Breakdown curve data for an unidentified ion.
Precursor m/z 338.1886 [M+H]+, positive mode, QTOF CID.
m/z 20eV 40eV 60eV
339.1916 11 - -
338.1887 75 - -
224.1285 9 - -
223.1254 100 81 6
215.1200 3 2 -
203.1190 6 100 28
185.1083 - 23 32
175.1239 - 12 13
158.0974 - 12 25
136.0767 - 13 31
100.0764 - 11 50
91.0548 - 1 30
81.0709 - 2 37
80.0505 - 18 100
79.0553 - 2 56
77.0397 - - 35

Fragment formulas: 223.1254 C12H16FN2O+, 203.1190 C9H16FN2O2+, 185.1083 C9H14FN2O+, 175.1239 C8H16FN2O+, 158.0974 C8H13FNO+, 100.0764 C5H10NO+. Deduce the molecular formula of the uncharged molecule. C17H24FN3O3. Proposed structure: O1CCN(C(=O)C2CC(F)CN2Cc2noc3c2CCCC3)CC1.
